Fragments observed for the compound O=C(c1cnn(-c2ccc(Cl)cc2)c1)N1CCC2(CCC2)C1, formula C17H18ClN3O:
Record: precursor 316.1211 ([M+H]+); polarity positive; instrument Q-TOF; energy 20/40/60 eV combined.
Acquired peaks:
95.086 3 C7H11+
111.000 5 C6H4Cl+
123.000 2
138.011 5
142.054 8
150.011 9
163.007 3
177.022 4 C9H6ClN2+
178.006 4
179.003 3
205.017 99 C10H6ClN2O+
316.122 100 C17H19ClN3O+
CCS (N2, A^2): 180.6
